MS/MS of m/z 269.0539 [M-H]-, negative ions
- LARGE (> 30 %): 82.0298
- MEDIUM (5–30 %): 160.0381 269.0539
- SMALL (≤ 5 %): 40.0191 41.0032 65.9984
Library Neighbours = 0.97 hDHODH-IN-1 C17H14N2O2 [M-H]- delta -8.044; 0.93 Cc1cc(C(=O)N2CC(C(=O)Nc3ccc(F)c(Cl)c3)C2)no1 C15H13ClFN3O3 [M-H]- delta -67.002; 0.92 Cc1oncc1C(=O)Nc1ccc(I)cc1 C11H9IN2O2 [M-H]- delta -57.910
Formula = C12H9F3N2O2
Fragments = 160.0381 C7H5F3N-; 82.0298 C4H4NO-; 65.9984 C3NO-
Rdbe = 8
Class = Benzene and substituted derivatives / Anilides
Smiles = Cc1oncc1C(=O)Nc1ccc(C(F)(F)F)cc1
Name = leflunomide
Instrument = Orbitrap ID-X
Collision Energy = NCE 30%
